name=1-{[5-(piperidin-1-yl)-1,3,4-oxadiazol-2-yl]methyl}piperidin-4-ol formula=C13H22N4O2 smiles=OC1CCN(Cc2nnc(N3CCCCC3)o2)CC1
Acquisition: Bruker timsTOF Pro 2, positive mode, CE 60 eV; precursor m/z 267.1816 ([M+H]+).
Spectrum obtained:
ms2 = [
    (70.065, 0.021),
    (71.050, 0.040),
    (84.081, 0.077),
    (94.065, 0.020),
    (96.081, 0.093),
    (112.076, 0.429),
    (114.092, 1.000)
]
